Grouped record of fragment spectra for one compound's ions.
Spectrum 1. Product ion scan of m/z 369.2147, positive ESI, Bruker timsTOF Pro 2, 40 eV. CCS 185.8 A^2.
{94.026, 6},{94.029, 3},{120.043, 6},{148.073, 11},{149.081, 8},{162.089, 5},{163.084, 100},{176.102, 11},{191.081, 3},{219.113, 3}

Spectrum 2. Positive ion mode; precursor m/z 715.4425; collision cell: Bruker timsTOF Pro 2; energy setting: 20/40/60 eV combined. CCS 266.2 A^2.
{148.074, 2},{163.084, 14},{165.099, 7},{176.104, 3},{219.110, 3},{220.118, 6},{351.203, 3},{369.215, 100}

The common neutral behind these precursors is 346.2255 from 369.2147 as [M+Na]+, 346.2266 from 715.4425 as [2M+Na]+.
Formula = C20H30N2O3
Fragments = from the [2M+Na]+ precursor, 369.215 C20H30N2NaO3+, 219.110 C10H16N2NaO2+, 165.099 C7H14N2NaO+, 163.084 C7H12N2NaO+
Smiles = C(C)(Oc1cc(C)ccc1C(C)C)C(=O)N1CCC(C)CC1C(N)=O
